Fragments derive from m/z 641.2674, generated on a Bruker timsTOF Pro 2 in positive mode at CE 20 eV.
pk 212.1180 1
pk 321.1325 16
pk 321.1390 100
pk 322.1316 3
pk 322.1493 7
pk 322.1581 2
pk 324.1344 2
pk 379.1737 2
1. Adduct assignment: [2M+H]+
2. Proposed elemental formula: C15H20N4O2S
3. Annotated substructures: sulfonamide; benzene ring; pyrimidine
4. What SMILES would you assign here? Cc1cncnc1NCc1ccc(CS(=O)(=O)N(C)C)cc1
5. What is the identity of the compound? N,N-dimethyl-1-(4-{[(5-methylpyrimidin-4-yl)amino]methyl}phenyl)methanesulfonamide
